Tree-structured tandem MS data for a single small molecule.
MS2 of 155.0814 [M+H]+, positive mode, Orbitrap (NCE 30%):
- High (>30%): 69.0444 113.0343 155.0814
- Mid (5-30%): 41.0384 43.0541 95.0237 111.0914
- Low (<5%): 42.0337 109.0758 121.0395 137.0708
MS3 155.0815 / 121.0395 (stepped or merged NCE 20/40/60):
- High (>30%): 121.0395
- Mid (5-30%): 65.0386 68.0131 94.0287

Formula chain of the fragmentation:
C7H11N2O2+, minus CH6O gives C6H5N2O+
- Deduce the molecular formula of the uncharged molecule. C7H10N2O2
- Suggested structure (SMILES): c1n[nH]c(C(C)C)c1C(=O)O
